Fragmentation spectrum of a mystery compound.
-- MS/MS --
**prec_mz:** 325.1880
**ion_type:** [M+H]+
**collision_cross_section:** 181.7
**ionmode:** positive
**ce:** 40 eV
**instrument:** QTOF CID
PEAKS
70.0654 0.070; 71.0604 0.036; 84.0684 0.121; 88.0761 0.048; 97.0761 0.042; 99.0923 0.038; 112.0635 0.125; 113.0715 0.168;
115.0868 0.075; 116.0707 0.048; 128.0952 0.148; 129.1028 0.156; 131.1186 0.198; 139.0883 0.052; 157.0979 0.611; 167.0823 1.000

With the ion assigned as [M+H]+, the free molecule has mass 325.1880 - 1.0073 = 324.1807.
26 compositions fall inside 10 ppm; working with C15H24N4O4 (+3.0 ppm; RDBE 6).
Sub-formulas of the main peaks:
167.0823 C8H11N2O2+, loss of C7H14N2O2
157.0979 C7H13N2O2+, loss of C8H12N2O2
131.1186 C6H15N2O+, loss of C9H10N2O3
129.1028 C6H13N2O+, loss of C9H12N2O3
128.0952 C6H12N2O+, loss of C9H13N2O3
113.0715 C5H9N2O+, loss of C10H16N2O3
112.0635 C5H8N2O+, loss of C10H17N2O3
Structural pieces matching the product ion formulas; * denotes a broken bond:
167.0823 *C(=O)Nc1cc(C(C)(C)C)on1
157.0979 *C(=O)N1CCN(CCO)CC1
131.1186 *N1CCN(CCO)CC1
129.1028 *N1CCN(CCO)CC1
Structure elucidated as CC(C)(C)c1cc(NC(=O)C(=O)N2CCN(CCO)CC2)no1; its formula is C15H24N4O4.
